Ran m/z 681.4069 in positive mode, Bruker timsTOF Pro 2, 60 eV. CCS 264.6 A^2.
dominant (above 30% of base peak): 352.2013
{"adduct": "[2M+Na]+", "formula": "C19H27N3O2"}
